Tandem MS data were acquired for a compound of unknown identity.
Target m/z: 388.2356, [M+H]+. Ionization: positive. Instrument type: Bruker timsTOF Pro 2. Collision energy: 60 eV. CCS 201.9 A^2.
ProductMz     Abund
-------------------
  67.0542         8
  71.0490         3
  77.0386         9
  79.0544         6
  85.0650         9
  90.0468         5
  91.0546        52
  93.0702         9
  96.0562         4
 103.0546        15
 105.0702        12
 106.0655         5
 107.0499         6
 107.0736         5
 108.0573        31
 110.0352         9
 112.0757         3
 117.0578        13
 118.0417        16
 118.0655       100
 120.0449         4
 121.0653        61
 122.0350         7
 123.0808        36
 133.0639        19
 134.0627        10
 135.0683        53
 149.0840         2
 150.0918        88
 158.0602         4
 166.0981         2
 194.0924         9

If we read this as [M+H]+, the neutral should be 388.2356 - 1.0073 = 387.2283 Da.
43 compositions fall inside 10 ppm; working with C20H29N5O3 (+3.3 ppm; RDBE 9).
What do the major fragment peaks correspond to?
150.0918 C9H12NO+, loss of C11H18N4O2
135.0683 C6H7N4+, loss of C14H23NO3
121.0653 C8H9O+, loss of C12H21N5O2
118.0655 C8H8N+, loss of C12H22N4O3
91.0546 C7H7+, loss of C13H23N5O3; benzyl/tropylium
Substructures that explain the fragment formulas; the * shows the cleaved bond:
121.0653 *C(*)c1cccc(OC)c1
Result: 1-[2-(dimethylamino)-2-(3-methoxyphenyl)ethyl]-3-{1-[(oxolan-2-yl)methyl]-1H-pyrazol-4-yl}urea | C20H29N5O3 | COc1cccc(C(CNC(=O)Nc2cnn(CC3CCCO3)c2)N(C)C)c1
